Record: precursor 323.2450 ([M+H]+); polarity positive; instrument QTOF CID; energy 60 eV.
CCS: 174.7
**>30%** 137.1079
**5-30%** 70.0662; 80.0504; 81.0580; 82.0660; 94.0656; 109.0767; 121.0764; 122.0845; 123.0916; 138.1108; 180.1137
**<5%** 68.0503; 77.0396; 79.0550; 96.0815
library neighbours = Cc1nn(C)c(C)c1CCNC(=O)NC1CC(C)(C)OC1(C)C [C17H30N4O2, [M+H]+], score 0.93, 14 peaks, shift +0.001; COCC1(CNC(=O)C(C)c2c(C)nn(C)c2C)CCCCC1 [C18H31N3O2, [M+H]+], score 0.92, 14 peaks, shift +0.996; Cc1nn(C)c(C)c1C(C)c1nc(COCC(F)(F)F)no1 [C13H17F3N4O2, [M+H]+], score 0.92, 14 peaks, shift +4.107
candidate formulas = C14H31FN4O3 (-0.9 ppm), C15H35N2O3P (-2.5 ppm), C17H30N4O2 (+2.6 ppm), C14H34N4O2S (-7.8 ppm), C22H30N2 (-9.9 ppm); 11 CHNOPSFCl formulas within 10 ppm
formula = C17H30N4O2
precursor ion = C17H31N4O2+
fragments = 137.1079 C8H13N2+, 122.0845 C7H10N2+, 81.0580 C5H7N+, 80.0504 C5H6N+, 70.0662 C4H8N+
diagnostic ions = 70.0662 = pyrrolinium (proline/pyrrolidine immonium)
smiles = Cc1nn(C)c(C)c1CCNC(=O)N1CCC(OCC(C)C)C1
